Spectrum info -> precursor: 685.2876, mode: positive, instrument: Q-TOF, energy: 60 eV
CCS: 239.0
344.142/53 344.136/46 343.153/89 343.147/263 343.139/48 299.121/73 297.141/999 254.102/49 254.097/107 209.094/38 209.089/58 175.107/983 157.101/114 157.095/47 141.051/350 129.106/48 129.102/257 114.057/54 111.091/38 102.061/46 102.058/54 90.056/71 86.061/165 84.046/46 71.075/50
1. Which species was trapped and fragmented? [2M+H]+
2. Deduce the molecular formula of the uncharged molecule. C16H20F2N2O4
3. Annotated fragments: 343.147 C16H21F2N2O4+; 299.121 C14H17F2N2O3+; 297.141 C15H19F2N2O2+; 175.107 C7H15N2O3+; 141.051 C8H7F2+; 129.102 C6H13N2O+; 90.056 C3H8NO2+; 86.061 C4H8NO+
4. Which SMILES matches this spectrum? CN(CC(=O)O)C1CN(C(=O)CCc2cc(F)ccc2F)CC1O
